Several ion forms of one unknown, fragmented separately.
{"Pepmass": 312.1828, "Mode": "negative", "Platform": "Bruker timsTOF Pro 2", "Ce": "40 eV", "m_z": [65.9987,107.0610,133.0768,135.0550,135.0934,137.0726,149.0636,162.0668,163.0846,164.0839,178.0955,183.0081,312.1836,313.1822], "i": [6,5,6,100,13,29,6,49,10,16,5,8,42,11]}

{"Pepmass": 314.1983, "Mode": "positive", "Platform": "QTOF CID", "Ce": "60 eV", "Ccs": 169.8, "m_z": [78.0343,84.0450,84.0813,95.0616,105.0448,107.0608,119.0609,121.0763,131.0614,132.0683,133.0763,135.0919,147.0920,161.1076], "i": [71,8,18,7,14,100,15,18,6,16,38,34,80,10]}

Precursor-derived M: 313.1901 from 312.1828 as [M-H]-, 313.1910 from 314.1983 as [M+H]+.
formula	C17H23N5O
fragments	from the [M-H]- precursor, 164.0839 C8H10N3O-, 162.0668 C8H8N3O-, 137.0726 C7H9N2O-, 135.0934 C8H11N2-, 135.0550 C7H7N2O-
smiles	Cc1cc(O)nc(C(C)N2CCCN(c3ccccn3)CC2)n1
